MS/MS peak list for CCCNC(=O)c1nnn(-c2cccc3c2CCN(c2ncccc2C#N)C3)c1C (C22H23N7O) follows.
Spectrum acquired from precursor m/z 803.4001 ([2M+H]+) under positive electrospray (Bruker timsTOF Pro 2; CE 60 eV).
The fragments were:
120.0557;306 (C6H6N3+)
144.0823;158
158.0963;567
170.0972;1000
196.0757;406
275.1292;238 (C17H15N4+)
289.1452;170
315.1251;605
331.1781;277
332.1851;223
374.1964;436
374.2082;104 (C21H24N7+)
402.2016;178 (C22H24N7O+)
CCS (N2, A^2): 285.4
